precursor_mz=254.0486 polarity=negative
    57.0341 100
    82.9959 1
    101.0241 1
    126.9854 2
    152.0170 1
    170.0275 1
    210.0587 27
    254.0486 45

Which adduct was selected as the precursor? [M-H]-. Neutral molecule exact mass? 255.0565. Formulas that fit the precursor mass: C6H14ClN5O2S (+0.8 ppm), C12H6FN5O (+0.9 ppm), C14H10ClN3 (-1.8 ppm), C11H13NO4S (-2.6 ppm); 8 CHNOPSFCl formulas within 5 ppm. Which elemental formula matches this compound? C11H13NO4S. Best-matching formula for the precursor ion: C11H12NO4S-. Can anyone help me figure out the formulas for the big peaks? 210.0587 C10H12NO2S-, 57.0341 C3H5O-. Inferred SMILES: c1cc(C(=O)N2CCOCC2CC(=O)O)cs1. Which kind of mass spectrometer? Orbitrap ID-X. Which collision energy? NCE 20.
